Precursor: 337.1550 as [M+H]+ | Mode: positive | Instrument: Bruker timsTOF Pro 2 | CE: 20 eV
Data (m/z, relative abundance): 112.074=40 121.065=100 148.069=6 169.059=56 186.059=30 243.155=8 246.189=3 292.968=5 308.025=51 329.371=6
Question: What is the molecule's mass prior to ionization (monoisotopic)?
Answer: 336.1474
Question: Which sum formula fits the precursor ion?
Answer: C20H21N2O3+
Question: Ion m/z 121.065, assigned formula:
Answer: C8H9O+
Question: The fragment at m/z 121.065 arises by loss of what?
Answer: C12H12N2O2
Question: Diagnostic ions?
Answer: 121.065 = methoxybenzyl
Question: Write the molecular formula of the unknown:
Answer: C20H20N2O3
Question: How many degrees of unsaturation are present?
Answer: 12
Question: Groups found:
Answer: amide, methoxy, benzene ring, pyridine
Question: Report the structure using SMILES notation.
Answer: COc1ccc(CN(C)C(=O)Cn2ccc3ccccc3c2=O)cc1
